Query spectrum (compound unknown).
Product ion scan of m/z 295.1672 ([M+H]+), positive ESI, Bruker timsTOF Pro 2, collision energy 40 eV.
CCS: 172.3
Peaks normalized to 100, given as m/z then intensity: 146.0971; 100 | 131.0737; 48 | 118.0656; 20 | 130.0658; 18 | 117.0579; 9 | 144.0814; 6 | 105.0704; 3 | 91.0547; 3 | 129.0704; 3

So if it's [M+H]+, the molecule itself is 295.1672 - 1.0073 = 294.1599 Da.
Against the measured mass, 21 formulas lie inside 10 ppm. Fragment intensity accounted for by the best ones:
C13H19FN6O -1.7 ppm, 100%
C16H18N6 +2.1 ppm, 100%
C15H23ClN4 -4.1 ppm, 100%
C15H22N2O4 +6.7 ppm, 100%
C13H22N6S -9.3 ppm, 100%
Candidate C16H18N6 preferred (+2.1 ppm, RDBE 11); candidates such as C15H23ClN4 achieve the same coverage only with more heteroatom kinds.
Formulas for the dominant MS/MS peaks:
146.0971 C10H12N+, loss of C6H7N5
144.0814 C10H10N+, loss of C6H9N5
131.0737 C9H9N+, loss of C7H10N5
130.0658 C9H8N+, loss of C7H11N5
118.0656 C8H8N+, loss of C8H11N5
117.0579 C8H7N+, loss of C8H12N5
105.0704 C8H9+, loss of C8H10N6
91.0547 C7H7+, loss of C9H12N6; benzyl/tropylium
Answer: 1-methyl-N-{5-methyl-[1,2,4]triazolo[1,5-a]pyrimidin-7-yl}-1,2,3,4-tetrahydroquinolin-3-amine; C16H18N6; Cc1cc(NC2Cc3ccccc3N(C)C2)n2ncnc2n1
